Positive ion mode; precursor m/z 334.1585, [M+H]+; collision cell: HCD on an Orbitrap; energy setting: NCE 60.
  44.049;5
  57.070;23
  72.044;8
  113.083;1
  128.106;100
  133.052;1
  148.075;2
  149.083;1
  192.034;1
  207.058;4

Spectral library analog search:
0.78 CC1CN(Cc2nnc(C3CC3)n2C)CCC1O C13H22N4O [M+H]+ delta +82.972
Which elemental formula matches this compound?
C17H23N3O2S
Annotated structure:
COc1ccc(-c2cnc(SCCNC(=O)C(C)(C)C)[nH]2)cc1
